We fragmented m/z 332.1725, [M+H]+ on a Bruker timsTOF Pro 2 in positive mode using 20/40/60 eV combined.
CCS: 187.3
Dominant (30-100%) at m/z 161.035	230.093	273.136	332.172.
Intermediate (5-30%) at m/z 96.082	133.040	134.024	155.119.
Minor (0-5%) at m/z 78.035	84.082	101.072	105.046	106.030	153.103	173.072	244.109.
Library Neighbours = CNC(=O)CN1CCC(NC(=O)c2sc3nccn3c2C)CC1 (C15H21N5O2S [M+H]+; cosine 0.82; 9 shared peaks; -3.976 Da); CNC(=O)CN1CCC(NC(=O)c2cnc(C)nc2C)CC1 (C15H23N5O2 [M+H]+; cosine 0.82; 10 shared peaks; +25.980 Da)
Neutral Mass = 331.1644
Formula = C16H21N5O3
Fragments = 273.136 C14H17N4O2+, 244.109 C13H14N3O2+, 230.093 C12H12N3O2+, 161.035 C8H5N2O2+, 155.119 C8H15N2O+, 133.040 C7H5N2O+, 106.030 C6H4NO+, 96.082 C6H10N+
Rdbe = 9
Smiles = CNC(=O)CN1CCC(NC(=O)c2cnc3onc(C)c3c2)CC1
